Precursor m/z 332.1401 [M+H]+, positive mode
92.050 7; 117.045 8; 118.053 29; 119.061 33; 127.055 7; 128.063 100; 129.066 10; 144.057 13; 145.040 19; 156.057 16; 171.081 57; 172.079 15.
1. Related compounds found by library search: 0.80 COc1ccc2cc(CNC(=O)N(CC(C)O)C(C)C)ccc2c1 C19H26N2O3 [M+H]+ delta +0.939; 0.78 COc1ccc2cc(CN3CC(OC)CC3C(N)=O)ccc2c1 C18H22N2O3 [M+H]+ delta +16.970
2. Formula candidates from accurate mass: C9H20ClF2N7O2 (-2.1 ppm), C20H17N3O2 (+2.3 ppm), C10H18FN9OS (-3.3 ppm), C16H23ClFNO3 (-6.7 ppm), C8H23FN7O2PS (-8.3 ppm); 56 CHNOPSFCl formulas within 10 ppm
3. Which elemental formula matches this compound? C20H17N3O2
4. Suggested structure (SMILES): COc1ccc2cc(CNC(=O)c3c[nH]c4ncccc34)ccc2c1
5. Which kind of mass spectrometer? Bruker timsTOF Pro 2
6. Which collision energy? 60 eV
7. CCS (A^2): 195.0
